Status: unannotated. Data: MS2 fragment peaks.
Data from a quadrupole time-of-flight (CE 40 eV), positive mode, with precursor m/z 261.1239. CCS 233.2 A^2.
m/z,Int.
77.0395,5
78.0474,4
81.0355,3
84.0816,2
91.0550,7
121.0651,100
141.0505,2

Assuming [M+H]+, subtracting the adduct gives 261.1239 - 1.0073 = 260.1166 Da for the neutral.
Entry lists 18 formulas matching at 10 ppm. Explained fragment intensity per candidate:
C7H16N8OS -0.6 ppm, 100%
C14H16N2O3 +2.0 ppm, 98%
C9H17ClN6O +5.3 ppm, 100%
Candidates C14H16N2O3 and C7H16N8OS share identical fragment coverage; final call C14H16N2O3 (+2.0 ppm, RDBE 8).
Peak-by-peak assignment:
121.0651 C8H9O+, loss of C6H8N2O2; methoxybenzyl
91.0550 C7H7+, loss of C7H10N2O3; benzyl/tropylium
78.0474 C6H6+, loss of C8H11N2O3
77.0395 C6H5+, loss of C8H12N2O3; phenyl
Name: 3-[(furan-2-yl)methyl]-1-[(4-methoxyphenyl)methyl]urea; Formula: C14H16N2O3; SMILES: COc1ccc(CNC(=O)NCc2ccco2)cc1
